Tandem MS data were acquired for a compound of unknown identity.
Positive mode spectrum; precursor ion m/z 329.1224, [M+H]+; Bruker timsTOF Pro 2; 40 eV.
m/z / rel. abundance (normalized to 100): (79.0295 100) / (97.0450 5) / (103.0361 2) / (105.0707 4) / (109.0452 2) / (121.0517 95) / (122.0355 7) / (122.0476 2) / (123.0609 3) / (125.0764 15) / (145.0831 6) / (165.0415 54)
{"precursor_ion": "C14H16F3N4O2+", "fragments": "165.0415 C6H5N4O2+; 145.0831 C8H11F2+; 125.0764 C8H10F+; 123.0609 C8H8F+; 97.0450 C6H6F+; 79.0295 C4H3N2+", "formula": "C14H15F3N4O2", "groups": "pyrimidine, trifluoromethyl", "smiles": "O=c1onc(-c2ncccn2)n1CC1CCC(C(F)(F)F)CC1", "name": "3-(pyrimidin-2-yl)-4-{[4-(trifluoromethyl)cyclohexyl]methyl}-4,5-dihydro-1,2,4-oxadiazol-5-one"}
